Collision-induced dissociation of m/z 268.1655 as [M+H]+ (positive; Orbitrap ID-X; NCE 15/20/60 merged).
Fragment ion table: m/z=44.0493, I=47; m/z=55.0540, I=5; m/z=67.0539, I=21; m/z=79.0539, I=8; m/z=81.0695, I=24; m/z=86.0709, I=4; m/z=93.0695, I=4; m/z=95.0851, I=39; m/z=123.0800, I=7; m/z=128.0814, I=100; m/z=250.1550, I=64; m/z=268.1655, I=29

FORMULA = C13H21N3O3
GROUPS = amide; alcohol
SMILES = Cc1nc(CN(C)C(=O)CC2CCCCC2O)no1
